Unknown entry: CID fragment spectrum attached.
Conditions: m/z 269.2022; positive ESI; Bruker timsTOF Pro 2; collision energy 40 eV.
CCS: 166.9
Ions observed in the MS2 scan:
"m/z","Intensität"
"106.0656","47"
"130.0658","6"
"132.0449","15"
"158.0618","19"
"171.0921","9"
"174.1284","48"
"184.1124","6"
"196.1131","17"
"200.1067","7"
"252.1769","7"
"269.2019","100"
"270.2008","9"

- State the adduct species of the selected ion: [M+H-H2O]+
- Predicted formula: C18H26N2O
- What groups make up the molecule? amide; primary amine; benzene ring
- Compound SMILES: CC(C)(N)CCC(=O)N1CC2(CCCC2)c2ccccc21
